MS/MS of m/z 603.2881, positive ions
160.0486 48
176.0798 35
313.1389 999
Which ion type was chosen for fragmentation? [2M+Na]+
Formula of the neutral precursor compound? C13H18N6O2
For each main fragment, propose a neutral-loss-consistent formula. 313.1389 C13H18N6NaO2+; 176.0798 C7H11N3NaO+; 160.0486 C6H7N3NaO+
Substructures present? urea; pyrrolidine; pyrazole
What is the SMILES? Cc1noc(C2CCN(C(=O)Nc3cc(C)n(C)n3)C2)n1
Which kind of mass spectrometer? Bruker timsTOF Pro 2
CE: 40 eV
CCS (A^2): 248.0
